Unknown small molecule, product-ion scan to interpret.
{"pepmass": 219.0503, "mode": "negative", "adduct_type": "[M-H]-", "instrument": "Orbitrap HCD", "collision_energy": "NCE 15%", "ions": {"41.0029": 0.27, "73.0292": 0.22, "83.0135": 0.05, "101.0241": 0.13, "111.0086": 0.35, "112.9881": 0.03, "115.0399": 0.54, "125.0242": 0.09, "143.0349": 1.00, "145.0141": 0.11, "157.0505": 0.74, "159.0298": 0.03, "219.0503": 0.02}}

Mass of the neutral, [M-H]- basis: 219.0503 + 1.0073 = 220.0576 Da
5 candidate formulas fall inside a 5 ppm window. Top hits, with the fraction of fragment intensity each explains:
C7H7F3N4O +1.7 ppm, 12%
C9H13FO3S +2.9 ppm, 46%
C8H12O7 -3.3 ppm, 100%
C5H12N6S2 +5.0 ppm, 0%
Second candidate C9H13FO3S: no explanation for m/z 143.0349. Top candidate C8H12O7: C6H7O4-.
Most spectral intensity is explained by C8H12O7; it sits at -3.3 ppm with RDBE 3.
Annotated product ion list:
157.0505 C7H9O4-, loss of CH2O3
145.0141 C5H5O5-, loss of C3H6O2
143.0349 C6H7O4-, loss of C2H4O3
125.0242 C6H5O3-, loss of C2H6O4
115.0399 C5H7O3-, loss of C3H4O4
111.0086 C5H3O3-, loss of C3H8O4
101.0241 C4H5O3-, loss of C4H6O4
73.0292 C3H5O2-, loss of C5H6O5
41.0029 C2HO-, loss of C6H10O6
Identified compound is dimethyl; C8H12O7; COC(=O)CC(O)(CC(=O)O)C(=O)OC
